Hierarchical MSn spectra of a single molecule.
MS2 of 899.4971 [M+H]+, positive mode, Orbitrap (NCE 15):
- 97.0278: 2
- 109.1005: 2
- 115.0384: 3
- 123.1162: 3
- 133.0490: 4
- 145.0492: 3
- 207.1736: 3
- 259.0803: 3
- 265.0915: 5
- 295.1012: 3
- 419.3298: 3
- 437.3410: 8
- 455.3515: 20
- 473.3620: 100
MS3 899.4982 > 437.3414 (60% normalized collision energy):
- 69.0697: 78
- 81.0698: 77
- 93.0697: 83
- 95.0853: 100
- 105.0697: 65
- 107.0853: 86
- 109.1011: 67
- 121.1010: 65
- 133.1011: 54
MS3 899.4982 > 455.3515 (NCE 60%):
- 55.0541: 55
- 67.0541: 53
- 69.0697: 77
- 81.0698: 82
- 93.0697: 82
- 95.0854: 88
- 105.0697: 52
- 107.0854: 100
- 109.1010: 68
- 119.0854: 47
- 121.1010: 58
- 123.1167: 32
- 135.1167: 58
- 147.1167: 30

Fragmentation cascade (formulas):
C46H75O17+ -(C16H30O15)-> C30H45O2+
C46H75O17+ -(C16H28O14)-> C30H47O3+
FORMULA	C46H74O17
SMILES	C(O)C1OC(OC2C(OC3CCC4(C)C(CCC5(C)C4CCC4C6C7(CC45CO7)OCC(C=C(C)C)C6(C)O)C3(C)C)OCC(O)C2OC2OC(CO)C(O)C(O)C2O)C(O)C1O
NAME	Bacopasaponin C
MAIN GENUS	Bacopa
